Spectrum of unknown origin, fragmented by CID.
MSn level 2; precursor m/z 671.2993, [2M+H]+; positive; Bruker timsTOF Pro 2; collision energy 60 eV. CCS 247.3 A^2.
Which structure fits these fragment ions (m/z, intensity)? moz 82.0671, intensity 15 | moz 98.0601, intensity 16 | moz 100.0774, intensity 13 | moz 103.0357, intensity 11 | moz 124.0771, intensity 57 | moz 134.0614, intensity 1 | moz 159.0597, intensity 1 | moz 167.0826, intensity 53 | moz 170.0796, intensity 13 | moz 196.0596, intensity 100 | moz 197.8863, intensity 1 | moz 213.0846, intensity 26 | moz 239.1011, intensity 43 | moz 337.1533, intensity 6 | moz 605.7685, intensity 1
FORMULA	C14H20F3N3O3
SMILES	FC(F)(F)C1(O)CCN(C(=O)NC(C)c2c(C)noc2C)CC1
NAME	N-[1-(3,5-dimethyl-1,2-oxazol-4-yl)ethyl]-4-hydroxy-4-(trifluoromethyl)piperidine-1-carboxamide
